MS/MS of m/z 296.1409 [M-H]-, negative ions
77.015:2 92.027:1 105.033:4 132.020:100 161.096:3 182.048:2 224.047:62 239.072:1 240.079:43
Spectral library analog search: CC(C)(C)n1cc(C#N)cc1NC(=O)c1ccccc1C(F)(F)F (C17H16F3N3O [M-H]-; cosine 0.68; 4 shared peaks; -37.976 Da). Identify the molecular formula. C17H19N3O2. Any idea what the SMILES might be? O(C)c1cccc(C(=O)Nc2cc(C#N)cn2C(C)(C)C)c1. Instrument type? Bruker timsTOF Pro 2. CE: 40 eV. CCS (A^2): 175.3.
